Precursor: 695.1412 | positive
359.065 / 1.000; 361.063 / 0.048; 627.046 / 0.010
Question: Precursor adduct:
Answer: [2M+Na]+
Question: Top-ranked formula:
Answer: C13H15F3N2O3S
Question: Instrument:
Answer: Bruker timsTOF Pro 2
Question: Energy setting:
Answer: 20 eV
Question: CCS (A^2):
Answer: 230.8
